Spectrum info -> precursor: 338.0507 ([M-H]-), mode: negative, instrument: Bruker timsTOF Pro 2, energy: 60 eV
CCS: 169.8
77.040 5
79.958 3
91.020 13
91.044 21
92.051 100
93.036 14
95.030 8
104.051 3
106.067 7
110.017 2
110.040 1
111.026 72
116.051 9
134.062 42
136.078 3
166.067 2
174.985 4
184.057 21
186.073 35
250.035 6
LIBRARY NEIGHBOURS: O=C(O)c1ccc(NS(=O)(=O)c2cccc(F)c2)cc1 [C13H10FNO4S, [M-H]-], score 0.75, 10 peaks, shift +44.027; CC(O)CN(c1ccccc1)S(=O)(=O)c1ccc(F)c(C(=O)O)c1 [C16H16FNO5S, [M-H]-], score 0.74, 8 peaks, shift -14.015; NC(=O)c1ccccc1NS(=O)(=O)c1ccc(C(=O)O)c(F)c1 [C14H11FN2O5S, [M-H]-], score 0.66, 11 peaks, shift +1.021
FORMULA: C15H14FNO5S
PRECURSOR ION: C15H13FNO5S-
FRAGMENTS: 116.051 C8H6N-, 111.026 C6H4FO-, 95.030 C6H4F-
GROUPS: carboxylic acid; alcohol; aniline nitrogen; sulfonamide; benzene ring; aryl fluoride
SMILES: c1c(C(=O)O)cc(F)cc1S(=O)(=O)N(CCO)c1ccccc1
